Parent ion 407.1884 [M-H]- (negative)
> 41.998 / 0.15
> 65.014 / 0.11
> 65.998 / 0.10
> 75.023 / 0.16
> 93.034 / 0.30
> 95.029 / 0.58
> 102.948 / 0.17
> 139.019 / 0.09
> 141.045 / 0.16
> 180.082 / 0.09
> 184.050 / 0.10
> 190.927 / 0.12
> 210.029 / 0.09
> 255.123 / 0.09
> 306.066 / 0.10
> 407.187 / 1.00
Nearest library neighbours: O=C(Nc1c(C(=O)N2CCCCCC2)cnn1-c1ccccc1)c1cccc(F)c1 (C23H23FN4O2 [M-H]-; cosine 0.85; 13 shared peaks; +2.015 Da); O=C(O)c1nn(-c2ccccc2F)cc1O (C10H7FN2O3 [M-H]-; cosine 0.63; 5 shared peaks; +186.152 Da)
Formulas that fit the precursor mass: C17H32F4O4S (-0.2 ppm), C15H29FN6O4S (+0.4 ppm), C23H25FN4O2 (-1.2 ppm), C19H34Cl2N2O3 (+2.5 ppm), C19H34Cl2F4 (-4.1 ppm); 51 CHNOPSFCl formulas within 5 ppm
Molecular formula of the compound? C23H25FN4O2
Which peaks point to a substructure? 41.998 = cyanate
Structure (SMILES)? CCCN(CCC)C(=O)c1cnn(-c2ccccc2)c1NC(=O)c1cccc(F)c1
Which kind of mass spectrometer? Orbitrap ID-X
Energy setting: merged NCE 20/60
